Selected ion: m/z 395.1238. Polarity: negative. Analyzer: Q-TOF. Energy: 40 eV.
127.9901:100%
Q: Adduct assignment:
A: [M+HCOO]-
Q: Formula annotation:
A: C15H19ClN6O2
Q: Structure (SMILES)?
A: Cc1nnc2n1CC(C(=O)NCCOc1ncccc1Cl)N(C)C2
Q: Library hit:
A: N-{2-[(3-chloropyridin-2-yl)oxy]ethyl}-3,7-dimethyl-5H,6H,7H,8H-[1,2,4]triazolo[4,3-a]pyrazine-6-carboxamide
